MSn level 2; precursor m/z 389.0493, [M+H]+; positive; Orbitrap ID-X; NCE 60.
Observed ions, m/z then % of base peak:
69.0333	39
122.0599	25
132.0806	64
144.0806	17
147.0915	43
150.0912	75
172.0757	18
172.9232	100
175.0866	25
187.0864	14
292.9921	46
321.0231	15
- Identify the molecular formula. C18H17BrN2O3
- Structure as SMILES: c12cc(NC(=O)c3ccc(Br)o3)ccc1CCCN2C(=O)C1CC1
